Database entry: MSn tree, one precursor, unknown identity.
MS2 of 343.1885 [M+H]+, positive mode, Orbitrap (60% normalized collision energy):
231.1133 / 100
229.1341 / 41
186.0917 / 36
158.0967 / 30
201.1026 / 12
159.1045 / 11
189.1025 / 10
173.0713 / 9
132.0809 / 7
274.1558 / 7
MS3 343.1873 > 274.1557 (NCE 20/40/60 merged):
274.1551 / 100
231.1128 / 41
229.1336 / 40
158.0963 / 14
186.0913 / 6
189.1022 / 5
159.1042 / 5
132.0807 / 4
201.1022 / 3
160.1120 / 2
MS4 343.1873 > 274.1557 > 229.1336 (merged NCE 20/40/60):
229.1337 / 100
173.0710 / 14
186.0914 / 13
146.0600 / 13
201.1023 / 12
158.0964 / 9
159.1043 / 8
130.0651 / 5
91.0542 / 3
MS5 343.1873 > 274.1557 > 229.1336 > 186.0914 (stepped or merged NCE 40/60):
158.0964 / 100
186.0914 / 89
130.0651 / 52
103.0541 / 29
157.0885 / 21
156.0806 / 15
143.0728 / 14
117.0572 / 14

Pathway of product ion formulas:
C17H23N6O2+ -(C2H3N3)-> C15H20N3O2+ -(CH3NO)-> C14H17N2O+ -(C2H5N)-> C12H12NO+
1. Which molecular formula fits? C17H22N6O2
2. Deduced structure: C(Cn1cncn1)NC(=O)c1ccc(N2CCCC(C(N)=O)C2)cc1
